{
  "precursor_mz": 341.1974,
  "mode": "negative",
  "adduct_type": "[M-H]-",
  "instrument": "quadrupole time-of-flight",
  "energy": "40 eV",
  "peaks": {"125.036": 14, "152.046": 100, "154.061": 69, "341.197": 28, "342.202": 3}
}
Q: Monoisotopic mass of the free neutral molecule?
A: 342.2056
Q: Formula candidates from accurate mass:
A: C19H26N4O2 (-2.6 ppm), C14H26N6O4 (+9.1 ppm), C11H31ClN8S (-10.0 ppm); 34 CHNOPSFCl formulas within 10 ppm
Q: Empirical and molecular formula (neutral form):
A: C19H26N4O2
Q: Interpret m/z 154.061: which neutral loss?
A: C13H17N
Q: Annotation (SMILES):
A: CN(CC1CCCCN1Cc1ccccc1)c1cc(=O)n(C)c(=O)[nH]1
